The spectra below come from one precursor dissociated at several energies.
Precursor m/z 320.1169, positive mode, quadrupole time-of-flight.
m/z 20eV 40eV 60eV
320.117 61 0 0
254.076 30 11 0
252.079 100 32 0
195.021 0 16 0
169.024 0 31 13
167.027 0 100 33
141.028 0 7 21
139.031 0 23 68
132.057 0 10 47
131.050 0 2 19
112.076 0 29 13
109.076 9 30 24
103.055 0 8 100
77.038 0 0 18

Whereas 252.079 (C13H15ClNO2+) is the most intense fragment under gentle conditions, 103.055 (C8H7+) prevails under harsh ones.
Question: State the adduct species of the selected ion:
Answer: [M+H]+
Question: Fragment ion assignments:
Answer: 252.079 C13H15ClNO2+; 195.021 C10H8ClO2+; 167.027 C9H8ClO+; 139.031 C8H8Cl+; 131.050 C9H7O+; 112.076 C6H10NO+; 109.076 C6H9N2+; 103.055 C8H7+
Question: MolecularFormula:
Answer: C16H18ClN3O2
Question: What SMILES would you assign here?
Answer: O=C(NCCCn1cccn1)C1COc2ccc(Cl)cc2C1
Question: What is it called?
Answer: 6-chloro-N-[3-(1H-pyrazol-1-yl)propyl]-3,4-dihydro-2H-1-benzopyran-3-carboxamide
